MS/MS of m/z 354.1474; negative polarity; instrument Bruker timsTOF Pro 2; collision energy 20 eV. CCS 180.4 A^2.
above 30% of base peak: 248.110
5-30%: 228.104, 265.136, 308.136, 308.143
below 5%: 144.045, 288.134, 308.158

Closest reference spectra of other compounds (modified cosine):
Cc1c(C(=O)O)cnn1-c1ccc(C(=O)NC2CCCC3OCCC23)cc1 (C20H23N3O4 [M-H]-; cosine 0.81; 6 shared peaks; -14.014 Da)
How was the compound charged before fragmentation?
[M+HCOO]-
Formula:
C15H20FN3O3
What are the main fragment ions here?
308.143 C15H19FN3O3-, 288.134 C15H18N3O3-, 265.136 C14H18FN2O2-, 248.110 C14H15FNO2-
Q: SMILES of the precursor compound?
C(NC(=O)CC(NC(N)=O)c1ccccc1F)C1CCCO1
